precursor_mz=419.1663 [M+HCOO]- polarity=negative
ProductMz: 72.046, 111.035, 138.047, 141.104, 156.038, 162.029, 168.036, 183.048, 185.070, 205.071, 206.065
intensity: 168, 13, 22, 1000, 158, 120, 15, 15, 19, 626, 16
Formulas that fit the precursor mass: C15H21F3N6O2 (+0.8 ppm), C15H29F2O6P (+3.0 ppm), C19H25F3O4 (-6.4 ppm); 89 CHNOPSFCl formulas within 10 ppm. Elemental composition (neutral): C15H21F3N6O2. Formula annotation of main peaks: 205.071 C7H8F3N4-, 162.029 C5H3F3N3-, 156.038 C6H4F2N3-, 141.104 C7H13N2O-, 72.046 C3H6NO-. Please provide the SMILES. CNC(=O)C1CCCN(C(=O)NCCNc2nccc(C(F)(F)F)n2)C1. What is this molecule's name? N3-methyl-N1-(2-{[4-(trifluoromethyl)pyrimidin-2-yl]amino}ethyl)piperidine-1,3-dicarboxamide. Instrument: Bruker timsTOF Pro 2. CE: 60 eV. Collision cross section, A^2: 194.0.
